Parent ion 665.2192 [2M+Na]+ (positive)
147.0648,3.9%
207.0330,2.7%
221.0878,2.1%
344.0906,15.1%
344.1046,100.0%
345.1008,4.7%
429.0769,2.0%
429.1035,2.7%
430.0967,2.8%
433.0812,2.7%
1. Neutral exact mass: 321.1147
2. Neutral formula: C15H19N3O3S
3. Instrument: Bruker timsTOF Pro 2
4. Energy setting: stepped 20/40/60 eV
